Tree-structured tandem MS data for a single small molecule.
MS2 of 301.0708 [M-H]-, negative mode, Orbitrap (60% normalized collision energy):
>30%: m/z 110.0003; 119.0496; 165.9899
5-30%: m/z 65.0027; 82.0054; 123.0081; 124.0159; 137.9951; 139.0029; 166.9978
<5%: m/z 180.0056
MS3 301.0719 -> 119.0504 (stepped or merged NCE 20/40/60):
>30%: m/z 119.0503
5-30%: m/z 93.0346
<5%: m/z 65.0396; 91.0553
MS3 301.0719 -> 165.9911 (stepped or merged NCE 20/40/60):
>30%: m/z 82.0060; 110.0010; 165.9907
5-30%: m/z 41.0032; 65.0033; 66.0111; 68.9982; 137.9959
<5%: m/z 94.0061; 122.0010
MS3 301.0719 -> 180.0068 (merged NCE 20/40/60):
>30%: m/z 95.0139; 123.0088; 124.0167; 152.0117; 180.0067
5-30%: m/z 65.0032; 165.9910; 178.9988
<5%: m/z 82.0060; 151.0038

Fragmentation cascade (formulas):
C16H13O6- -(C8H6O5)-> C8H7O-
C16H13O6- -(C9H11O)-> C7H2O5-
C16H13O6- -(C8H9O)-> C8H4O5-
Formula: C16H14O6
Np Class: Shikimates and Phenylpropanoids; Flavonoids
Smiles: COc1c(O)cc2c(c1O)C(=O)CC(c1ccc(O)cc1)O2
Name: 6-Methoxynaringenin
